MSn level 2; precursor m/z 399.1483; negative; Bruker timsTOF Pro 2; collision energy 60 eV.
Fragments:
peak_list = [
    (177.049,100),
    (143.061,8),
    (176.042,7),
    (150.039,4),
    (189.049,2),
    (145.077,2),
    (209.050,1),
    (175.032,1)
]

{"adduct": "[M-H]-", "neutral_mass": "400.1569", "formula": "C20H24N4O3S", "smiles": "C1C(=O)NC(=O)C2(CCCCC2)N1C(=O)CSc1nc(C)c(C)c(C)c1C#N"}
